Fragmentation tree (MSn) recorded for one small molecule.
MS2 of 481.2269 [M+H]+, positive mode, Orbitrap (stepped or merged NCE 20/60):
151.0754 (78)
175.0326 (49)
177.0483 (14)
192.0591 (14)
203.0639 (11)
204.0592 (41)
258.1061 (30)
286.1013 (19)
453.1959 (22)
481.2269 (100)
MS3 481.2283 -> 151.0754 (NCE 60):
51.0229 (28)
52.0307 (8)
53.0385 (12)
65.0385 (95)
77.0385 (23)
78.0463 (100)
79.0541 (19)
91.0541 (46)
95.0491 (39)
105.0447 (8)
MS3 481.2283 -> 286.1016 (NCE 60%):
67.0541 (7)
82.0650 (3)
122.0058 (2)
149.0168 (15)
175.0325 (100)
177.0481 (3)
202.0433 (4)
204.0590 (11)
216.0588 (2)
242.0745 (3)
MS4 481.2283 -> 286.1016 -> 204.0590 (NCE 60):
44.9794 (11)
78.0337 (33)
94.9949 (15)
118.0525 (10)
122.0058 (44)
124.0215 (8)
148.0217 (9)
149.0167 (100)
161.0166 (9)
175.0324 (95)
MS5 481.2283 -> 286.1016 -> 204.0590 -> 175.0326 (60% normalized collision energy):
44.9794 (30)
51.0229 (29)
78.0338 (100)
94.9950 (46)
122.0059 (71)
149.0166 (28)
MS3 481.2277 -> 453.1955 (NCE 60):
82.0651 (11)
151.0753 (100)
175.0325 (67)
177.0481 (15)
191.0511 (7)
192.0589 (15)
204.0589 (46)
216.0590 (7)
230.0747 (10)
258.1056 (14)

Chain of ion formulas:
C26H33N4O3S+ -(C17H22N4OS)-> C9H11O2+
C26H33N4O3S+ -(C11H17NO2)-> C15H16N3OS+ -(C5H6O)-> C10H10N3S+ -(CH3N)-> C9H7N2S+
C26H33N4O3S+ -(C2H4)-> C24H29N4O3S+
formula	C26H32N4O3S
name	1-{2-CYCLOBUTYL-5-METHYLTHIENO[3,4-D]PYRIMIDIN-4-YL}-N-[(3,5-DIMETHOXYPHENYL)METHYL]PIPERIDINE-4-CARBOXAMIDE
smiles	COc1cc(CNC(=O)C2CCN(c3nc(C4CCC4)nc4csc(C)c34)CC2)cc(OC)c1
